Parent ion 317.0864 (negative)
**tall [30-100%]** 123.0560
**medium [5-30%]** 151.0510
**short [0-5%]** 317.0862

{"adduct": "[M-H]-", "candidate_formulas": "C10H15F5N4S (-0.3 ppm), C15H12F2N4O2 (+2.7 ppm), C12H16F2N4O2S (-7.9 ppm); 66 CHNOPSFCl formulas within 10 ppm", "formula": "C15H12F2N4O2", "fragments": "123.0560 C6H7N2O-", "groups": "benzene ring; pyrimidine; aryl fluoride", "smiles": "Cc1ncn(Cc2nc(-c3ccc(F)c(F)c3)no2)c(=O)c1C", "instrument": "Bruker timsTOF Pro 2", "collision_energy": "20/40/60 eV combined", "ccs": "172.4"}
